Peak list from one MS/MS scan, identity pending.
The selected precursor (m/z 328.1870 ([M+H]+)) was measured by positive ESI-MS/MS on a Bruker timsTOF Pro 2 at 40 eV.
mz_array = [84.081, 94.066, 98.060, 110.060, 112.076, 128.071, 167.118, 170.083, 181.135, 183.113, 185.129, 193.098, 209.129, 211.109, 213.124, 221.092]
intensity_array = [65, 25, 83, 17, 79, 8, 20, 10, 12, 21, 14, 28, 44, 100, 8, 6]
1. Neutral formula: C15H25N3O5
2. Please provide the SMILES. CC(O)(CNC(=O)C1CCCN(C(=O)N2CCCC2)C1)C(=O)O
